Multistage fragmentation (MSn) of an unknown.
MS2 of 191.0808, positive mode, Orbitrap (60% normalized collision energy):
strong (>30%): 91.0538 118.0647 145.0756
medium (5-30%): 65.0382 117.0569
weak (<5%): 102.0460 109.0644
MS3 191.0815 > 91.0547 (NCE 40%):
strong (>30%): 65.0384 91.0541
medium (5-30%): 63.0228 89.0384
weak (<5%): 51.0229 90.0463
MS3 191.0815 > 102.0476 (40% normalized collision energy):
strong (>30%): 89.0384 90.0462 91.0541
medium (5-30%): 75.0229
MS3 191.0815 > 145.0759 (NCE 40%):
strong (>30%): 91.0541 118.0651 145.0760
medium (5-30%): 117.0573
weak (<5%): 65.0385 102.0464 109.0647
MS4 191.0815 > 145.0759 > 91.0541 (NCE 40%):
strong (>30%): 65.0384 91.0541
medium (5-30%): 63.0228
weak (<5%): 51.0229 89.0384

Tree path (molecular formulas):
C10H11N2O2+ -(CH2O2)-> C9H9N2+ -(C2H2N2)-> C7H7+
1. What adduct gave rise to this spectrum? [M+H]+
2. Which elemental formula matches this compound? C10H10N2O2
3. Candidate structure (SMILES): Cn1nc(CC(=O)O)c2ccccc21
